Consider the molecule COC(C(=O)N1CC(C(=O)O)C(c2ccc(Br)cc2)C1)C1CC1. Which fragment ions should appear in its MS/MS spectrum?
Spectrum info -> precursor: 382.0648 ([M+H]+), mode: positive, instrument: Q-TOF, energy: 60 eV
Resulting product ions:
dominant (>30%): 128.063 [C10H8+]. intermediate (5-30%): 115.055 [C9H7+], 129.071 [C10H9+], 143.073 [C10H9N+], 144.057 [C10H8O+], 168.966 [C7H6Br+]. minor (<5%): 90.047 [C7H6+], 102.046 [C8H6+], 132.056 [C9H8O+], 142.080, 156.058 [C11H8O+], 156.965 [C6H6Br+], 170.059, 184.959.
Ion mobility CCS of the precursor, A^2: 181.6
